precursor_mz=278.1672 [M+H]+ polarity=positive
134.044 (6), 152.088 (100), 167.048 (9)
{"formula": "C15H20FN3O", "smiles": "CC1CN(c2ccccc2F)CCN1C(=O)NC1CC1", "instrument": "Bruker timsTOF Pro 2", "collision_energy": "stepped 20/40/60 eV", "ccs": "251.0"}
